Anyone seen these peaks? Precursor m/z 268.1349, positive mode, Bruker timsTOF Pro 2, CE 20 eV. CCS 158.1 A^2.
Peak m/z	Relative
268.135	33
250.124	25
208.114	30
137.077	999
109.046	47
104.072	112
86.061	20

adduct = [M+H]+
formula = C14H18FNO3
diagnostic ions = 109.046 = fluorobenzyl
smiles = CN(CCC(=O)O)C(=O)C(C)(C)c1cccc(F)c1
